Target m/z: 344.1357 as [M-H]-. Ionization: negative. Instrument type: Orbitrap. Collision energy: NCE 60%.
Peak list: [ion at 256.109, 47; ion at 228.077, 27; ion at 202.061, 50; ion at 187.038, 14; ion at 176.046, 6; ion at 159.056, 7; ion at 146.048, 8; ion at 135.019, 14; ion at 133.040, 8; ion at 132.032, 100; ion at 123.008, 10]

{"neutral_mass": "345.1437", "precursor_ion": "C16H18N5O4-", "fragments": "187.038 C9H5N3O2-, 123.008 C6H3O3-", "formula": "C16H19N5O4", "rdbe": "10", "groups": "carboxylic acid; amide; methoxy; benzene ring", "smiles": "COc1ccc(C(=O)NC2CCC(C(=O)O)CC2)cc1-n1cnnn1"}
